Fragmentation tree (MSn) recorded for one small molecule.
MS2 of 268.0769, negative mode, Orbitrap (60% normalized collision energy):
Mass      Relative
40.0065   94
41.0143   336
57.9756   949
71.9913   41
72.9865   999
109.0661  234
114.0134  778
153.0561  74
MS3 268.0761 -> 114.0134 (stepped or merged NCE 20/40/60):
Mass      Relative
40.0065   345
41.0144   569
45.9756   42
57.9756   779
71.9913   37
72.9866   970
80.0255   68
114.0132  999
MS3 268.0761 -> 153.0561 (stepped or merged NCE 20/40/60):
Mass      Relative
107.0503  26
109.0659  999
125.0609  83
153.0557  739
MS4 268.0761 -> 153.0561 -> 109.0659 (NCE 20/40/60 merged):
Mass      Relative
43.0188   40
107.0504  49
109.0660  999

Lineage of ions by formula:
C11H14N3O3S- -(C8H10O3)-> C3H4N3S-
C11H14N3O3S- -(C3H5N3S)-> C8H9O3- -(CO2)-> C7H9O-
Adduct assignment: [M-H]-. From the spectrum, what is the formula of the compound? C11H15N3O3S. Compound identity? 2-[(5-methyl-1,3,4-thiadiazol-2-yl)carbamoyl]cyclohexane-1-carboxylic Acid. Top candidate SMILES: Cc1nnc(NC(=O)C2CCCCC2C(=O)O)s1.
